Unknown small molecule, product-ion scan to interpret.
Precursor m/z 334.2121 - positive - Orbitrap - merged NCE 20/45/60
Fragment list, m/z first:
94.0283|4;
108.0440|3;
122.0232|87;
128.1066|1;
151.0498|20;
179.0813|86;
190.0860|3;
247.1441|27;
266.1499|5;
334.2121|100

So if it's [M+H]+, the molecule itself is 334.2121 - 1.0073 = 333.2048 Da.
Note: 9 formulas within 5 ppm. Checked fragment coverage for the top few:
C18H27N3O3 -1.3 ppm, 100%
C13H28ClN7O +1.3 ppm, 97%
C12H28N7O2P +1.8 ppm, 15%
C11H27N9OS -3.3 ppm, 55%
C18H27N3O3 (-1.3 ppm, RDBE 7) gives the best fit to the product ions.
Proposed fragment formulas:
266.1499 C13H20N3O3+, loss of C5H8
247.1441 C14H19N2O2+, loss of morpholine (C4H9NO)
179.0813 C9H11N2O2+, loss of C9H17NO
151.0498 C7H7N2O2+, loss of C11H21NO
122.0232 C6H4NO2+, loss of C12H24N2O
108.0440 C6H6NO+, loss of C12H22N2O2
94.0283 C5H4NO+, loss of C13H24N2O2
Portions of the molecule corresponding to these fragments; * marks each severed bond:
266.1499 *Oc1cc(C(=O)NCCCN2CCOCC2)ccn1
247.1441 *CCCNC(=O)c1ccnc(OC2CCCC2)c1
179.0813 *CCCNC(=O)c1ccnc(O*)c1
151.0498 *CNC(=O)c1ccnc(O*)c1
Structure: O=C(NCCCN1CCOCC1)c1ccnc(OC2CCCC2)c1 (C18H27N3O3).
